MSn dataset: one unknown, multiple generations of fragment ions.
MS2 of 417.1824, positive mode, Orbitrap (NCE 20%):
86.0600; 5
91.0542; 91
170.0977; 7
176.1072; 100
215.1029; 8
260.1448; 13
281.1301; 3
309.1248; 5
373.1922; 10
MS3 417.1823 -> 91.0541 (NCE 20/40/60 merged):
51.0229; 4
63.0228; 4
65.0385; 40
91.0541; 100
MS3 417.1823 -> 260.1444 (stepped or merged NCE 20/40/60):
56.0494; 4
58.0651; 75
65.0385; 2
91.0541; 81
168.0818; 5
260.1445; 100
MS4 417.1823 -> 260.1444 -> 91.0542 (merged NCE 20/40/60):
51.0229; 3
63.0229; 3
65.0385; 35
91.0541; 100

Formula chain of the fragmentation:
C22H26FN2O5+ -(C15H19FN2O5)-> C7H7+
Adduct	[M+H]+
Formula	C22H25FN2O5
Smiles	CN(CCOc1ccccc1F)C(=O)C1CC(O)CN1C(=O)OCc1ccccc1
